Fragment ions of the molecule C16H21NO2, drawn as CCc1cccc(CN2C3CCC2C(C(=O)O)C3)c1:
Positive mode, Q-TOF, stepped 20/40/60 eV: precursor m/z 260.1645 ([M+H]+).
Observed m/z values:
mz[260.165]=77 [C16H22NO2+],
mz[119.086]=100 [C9H11+],
mz[117.071]=6 [C9H9+],
mz[104.063]=10 [C8H8+],
mz[103.055]=7 [C8H7+],
mz[91.055]=18 [C7H7+],
mz[78.047]=3 [C6H6+],
mz[77.039]=4 [C6H5+]
